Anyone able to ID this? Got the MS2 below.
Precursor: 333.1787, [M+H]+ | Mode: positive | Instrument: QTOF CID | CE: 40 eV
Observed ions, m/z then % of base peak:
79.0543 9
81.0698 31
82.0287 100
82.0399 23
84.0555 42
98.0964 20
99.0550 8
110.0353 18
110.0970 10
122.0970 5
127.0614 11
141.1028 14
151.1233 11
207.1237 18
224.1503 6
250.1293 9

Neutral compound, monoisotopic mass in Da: 332.1709. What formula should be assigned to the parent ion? C14H21N8O2+. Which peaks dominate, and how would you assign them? 207.1237 C10H15N4O+; 141.1028 C7H13N2O+; 110.0353 C4H4N3O+; 98.0964 C6H12N+; 84.0555 C3H6N3+; 82.0399 C3H4N3+; 82.0287 C4H4NO+; 81.0698 C6H9+. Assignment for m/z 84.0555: C3H6N3+. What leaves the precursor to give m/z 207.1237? C4H6N4O. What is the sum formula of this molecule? C14H20N8O2. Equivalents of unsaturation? 9. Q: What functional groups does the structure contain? amide. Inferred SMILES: Cn1nncc1C(=O)NC1CCCCC1NC(=O)c1cnnn1C.
